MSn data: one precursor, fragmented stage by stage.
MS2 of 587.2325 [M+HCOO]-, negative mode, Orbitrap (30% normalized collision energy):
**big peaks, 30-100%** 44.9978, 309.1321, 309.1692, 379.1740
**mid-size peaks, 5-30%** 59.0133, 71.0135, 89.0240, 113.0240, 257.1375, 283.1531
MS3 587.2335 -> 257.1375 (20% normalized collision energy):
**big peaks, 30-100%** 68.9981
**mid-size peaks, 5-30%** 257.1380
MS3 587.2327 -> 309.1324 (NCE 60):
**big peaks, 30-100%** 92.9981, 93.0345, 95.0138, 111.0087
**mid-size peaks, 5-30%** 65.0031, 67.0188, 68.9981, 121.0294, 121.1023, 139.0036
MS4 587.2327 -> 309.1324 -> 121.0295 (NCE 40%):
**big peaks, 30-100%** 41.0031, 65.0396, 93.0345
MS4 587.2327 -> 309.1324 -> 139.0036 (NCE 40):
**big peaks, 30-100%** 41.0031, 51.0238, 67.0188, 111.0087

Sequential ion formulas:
C27H39O14- -(C14H18O9)-> C13H21O5-
C27H39O14- -(C11H18O8)-> C16H21O6- -(C9H16O4)-> C7H5O2-
C27H39O14- -(C11H18O8)-> C16H21O6- -(C10H18O2)-> C6H3O4-
Question: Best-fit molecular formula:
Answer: C26H38O12
Question: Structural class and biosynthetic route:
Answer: Terpenoids > Monoterpenoids
Question: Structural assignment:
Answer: CC=C1C(OC2OC(CO)C(O)C(O)C2O)OC=C2C(=O)OC3CC(C(C)CO)C(COC(=O)CC21)C3C
Question: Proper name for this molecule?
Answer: Jasminin
Question: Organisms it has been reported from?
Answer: Jasminum mesnyi, Jasminum sambac and 2 more
